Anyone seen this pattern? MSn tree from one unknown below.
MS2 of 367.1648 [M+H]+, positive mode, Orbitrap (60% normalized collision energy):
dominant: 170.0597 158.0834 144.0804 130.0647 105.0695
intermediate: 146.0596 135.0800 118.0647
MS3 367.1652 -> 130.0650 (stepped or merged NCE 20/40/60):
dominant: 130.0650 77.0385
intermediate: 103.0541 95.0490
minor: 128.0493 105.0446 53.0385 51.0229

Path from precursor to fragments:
C21H23N2O4+ -(C12H15NO4)-> C9H8N+
formula	C21H22N2O4
smiles	Cc1ccc(C)c(OCC(=O)NC(Cc2c[nH]c3ccccc23)C(=O)O)c1
